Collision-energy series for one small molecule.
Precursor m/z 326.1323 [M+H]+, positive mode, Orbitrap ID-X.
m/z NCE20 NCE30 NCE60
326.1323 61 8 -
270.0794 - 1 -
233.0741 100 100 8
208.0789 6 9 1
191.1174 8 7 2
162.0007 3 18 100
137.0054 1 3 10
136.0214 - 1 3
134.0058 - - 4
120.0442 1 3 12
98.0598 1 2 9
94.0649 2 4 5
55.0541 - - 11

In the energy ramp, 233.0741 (C12H13N2OS+) starts as the base peak and 162.0007 (C8H4NOS+) ends as it.
fragments: 233.0741 C12H13N2OS+, 162.0007 C8H4NOS+, 120.0442 C7H6NO+, 55.0541 C4H7+
formula: C18H19N3OS
smiles: O=C(c1ccc(NC(=S)Nc2ccccc2)cc1)N1CCCC1
